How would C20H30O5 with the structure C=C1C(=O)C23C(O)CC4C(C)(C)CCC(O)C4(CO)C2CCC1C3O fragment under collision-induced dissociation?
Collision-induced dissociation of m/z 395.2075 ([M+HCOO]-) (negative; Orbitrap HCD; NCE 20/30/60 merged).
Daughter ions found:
+++, over 30%: 44.9978 395.2068 | ++, 5 to 30%: 331.1912 [C20H27O4-] 349.2012 [C20H29O5-] | +, up to 5%: 313.1807 [C20H25O3-]
